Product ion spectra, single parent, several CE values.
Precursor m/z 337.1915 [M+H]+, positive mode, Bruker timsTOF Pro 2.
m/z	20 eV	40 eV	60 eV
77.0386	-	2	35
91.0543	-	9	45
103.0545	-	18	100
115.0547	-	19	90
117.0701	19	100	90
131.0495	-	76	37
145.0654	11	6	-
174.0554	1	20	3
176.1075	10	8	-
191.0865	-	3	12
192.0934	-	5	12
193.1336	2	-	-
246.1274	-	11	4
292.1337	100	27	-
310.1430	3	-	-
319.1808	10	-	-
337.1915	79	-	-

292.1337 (C19H18NO2+) rules the low-energy spectrum, and 103.0545 (C8H7+) rules the high-energy one.
Q: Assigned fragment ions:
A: 319.1808 C21H23N2O+, 292.1337 C19H18NO2+, 246.1274 C18H16N+, 174.0554 C10H8NO2+, 145.0654 C10H9O+, 131.0495 C9H7O+, 117.0701 C9H9+, 115.0547 C9H7+
Q: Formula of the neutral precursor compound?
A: C21H24N2O2
Q: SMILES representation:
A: CN(C)C(=O)c1cccc(CCNC(=O)C2(c3ccccc3)CC2)c1
